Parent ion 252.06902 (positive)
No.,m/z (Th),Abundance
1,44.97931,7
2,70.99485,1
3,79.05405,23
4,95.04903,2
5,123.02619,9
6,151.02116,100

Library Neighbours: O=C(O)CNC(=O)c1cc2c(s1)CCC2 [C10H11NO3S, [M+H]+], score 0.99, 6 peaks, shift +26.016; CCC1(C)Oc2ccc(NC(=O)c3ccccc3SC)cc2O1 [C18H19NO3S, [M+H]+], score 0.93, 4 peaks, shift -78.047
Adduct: [M+H]+
Formula: C12H13NO3S
Smiles: O=C(NC1(C(=O)O)CC1)c1cc2c(s1)CCC2
Instrument: Orbitrap ID-X
Collision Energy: 60% (normalized)
